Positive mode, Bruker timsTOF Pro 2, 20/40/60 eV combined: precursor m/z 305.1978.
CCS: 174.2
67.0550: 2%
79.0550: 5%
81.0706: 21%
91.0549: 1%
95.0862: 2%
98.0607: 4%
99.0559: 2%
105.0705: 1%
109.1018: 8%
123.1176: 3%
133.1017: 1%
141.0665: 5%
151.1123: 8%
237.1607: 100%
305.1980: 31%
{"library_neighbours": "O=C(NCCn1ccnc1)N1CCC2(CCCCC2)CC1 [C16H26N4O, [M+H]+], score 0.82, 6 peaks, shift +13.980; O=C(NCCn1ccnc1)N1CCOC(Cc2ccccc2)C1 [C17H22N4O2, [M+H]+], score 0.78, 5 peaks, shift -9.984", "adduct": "[M+H]+", "formula": "C16H24N4O2", "fragments": "237.1607 C13H21N2O2+; 151.1123 C10H15O+; 109.1018 C8H13+; 81.0706 C6H9+; 79.0550 C6H7+", "smiles": "O=C1NCC(C2CCCCCC2)C(=O)N1CCn1cccn1"}
